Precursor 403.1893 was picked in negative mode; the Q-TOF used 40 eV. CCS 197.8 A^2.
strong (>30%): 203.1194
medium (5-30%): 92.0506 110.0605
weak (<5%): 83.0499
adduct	[M-H]-
formula	C22H24N6O2
smiles	c1c(CNC(=O)N2CCCC(C(=O)Nc3ccccc3)C2)ccnc1-n1cccn1
